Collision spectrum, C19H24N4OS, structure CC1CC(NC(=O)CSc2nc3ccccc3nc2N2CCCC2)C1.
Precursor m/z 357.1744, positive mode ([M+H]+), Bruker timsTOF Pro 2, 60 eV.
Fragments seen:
1) 129.046 <100>
2) 196.088 <69>
3) 189.036 <45>
4) 169.075 <42>
5) 188.029 <36>
6) 175.033 <35>
7) 160.010 <28>
8) 202.045 <28>
9) 102.035 <27>
10) 230.076 <24>
11) 201.038 <19>
12) 210.103 <17>
